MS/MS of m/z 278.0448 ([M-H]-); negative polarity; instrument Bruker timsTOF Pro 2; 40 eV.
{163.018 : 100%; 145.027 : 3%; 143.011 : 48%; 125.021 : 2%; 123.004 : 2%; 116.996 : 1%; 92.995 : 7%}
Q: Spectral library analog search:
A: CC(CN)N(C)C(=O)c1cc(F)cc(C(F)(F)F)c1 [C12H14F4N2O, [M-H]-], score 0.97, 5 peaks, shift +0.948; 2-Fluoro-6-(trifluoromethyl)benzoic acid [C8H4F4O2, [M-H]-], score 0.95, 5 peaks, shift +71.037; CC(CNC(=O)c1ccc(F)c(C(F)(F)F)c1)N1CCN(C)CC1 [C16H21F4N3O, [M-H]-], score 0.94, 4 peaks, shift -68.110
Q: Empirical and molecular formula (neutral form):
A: C11H9F4NO3
Q: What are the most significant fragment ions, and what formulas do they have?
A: 163.018 C7H3F4-; 143.011 C7H2F3-
Q: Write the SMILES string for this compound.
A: CC(NC(=O)c1cc(F)cc(C(F)(F)F)c1)C(=O)O
